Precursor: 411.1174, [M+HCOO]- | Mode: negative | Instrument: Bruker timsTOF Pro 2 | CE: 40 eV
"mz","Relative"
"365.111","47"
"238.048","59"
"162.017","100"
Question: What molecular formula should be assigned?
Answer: C18H17F3N2O3
Question: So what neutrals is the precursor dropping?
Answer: CH2O2 (formic acid from the adduct) to 365.111
Question: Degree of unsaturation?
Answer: 10
Question: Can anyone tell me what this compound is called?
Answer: N-(oxan-4-yl)-4-{[5-(trifluoromethyl)pyridin-2-yl]oxy}benzamide
Question: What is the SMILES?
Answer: c1nc(Oc2ccc(C(=O)NC3CCOCC3)cc2)ccc1C(F)(F)F
